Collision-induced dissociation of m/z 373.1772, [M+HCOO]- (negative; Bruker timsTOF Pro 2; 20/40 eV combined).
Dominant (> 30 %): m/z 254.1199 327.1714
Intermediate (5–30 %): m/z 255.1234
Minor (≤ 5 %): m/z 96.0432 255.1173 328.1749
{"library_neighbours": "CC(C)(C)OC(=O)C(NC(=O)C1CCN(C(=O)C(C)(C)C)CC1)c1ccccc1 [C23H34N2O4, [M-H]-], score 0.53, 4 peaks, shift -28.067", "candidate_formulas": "C19H24N2O3 (+0.9 ppm), C13H30Cl2N4O (-2.0 ppm), C16H28ClF3O (+2.8 ppm), C17H29O4P (-4.1 ppm), C17H21FN6 (-6.6 ppm); 37 CHNOPSFCl formulas within 10 ppm", "formula": "C19H24N2O3", "fragments": "327.1714 C19H23N2O3-, 254.1199 C16H16NO2-", "smiles": "CNC(=O)CC1(O)CCCN(C(=O)c2ccc3c(c2)CCC=C3)C1"}
